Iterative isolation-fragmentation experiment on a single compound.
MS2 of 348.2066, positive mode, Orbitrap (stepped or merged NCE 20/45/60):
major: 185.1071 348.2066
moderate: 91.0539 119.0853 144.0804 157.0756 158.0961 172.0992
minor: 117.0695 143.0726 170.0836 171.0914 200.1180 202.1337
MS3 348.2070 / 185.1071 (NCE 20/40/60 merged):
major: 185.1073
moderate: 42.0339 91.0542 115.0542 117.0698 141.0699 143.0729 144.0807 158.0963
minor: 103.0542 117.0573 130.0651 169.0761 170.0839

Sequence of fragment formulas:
C22H26N3O+, minus C10H13NO gives C12H13N2+
Adduct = [M+H]+
Formula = C22H25N3O
Smiles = CCC(C(=O)NCCc1ccc(-c2ccnn2C)cc1)c1ccccc1
